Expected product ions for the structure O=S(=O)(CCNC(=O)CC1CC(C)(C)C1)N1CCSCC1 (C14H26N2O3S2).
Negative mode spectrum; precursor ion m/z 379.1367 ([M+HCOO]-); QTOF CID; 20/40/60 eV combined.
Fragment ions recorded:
105.9971:4[C2H4NO2S-] 120.0122:3[C3H6NO2S-] 140.1077:4[C8H14NO-] 149.0394:2 166.0001:41[C4H8NO2S2-] 166.1234:3[C10H16NO-] 232.1011:5[C10H18NO3S-] 273.1278:100[C12H21N2O3S-] 333.1307:42[C14H25N2O3S2-] 379.1371:7
CCS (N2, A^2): 190.7
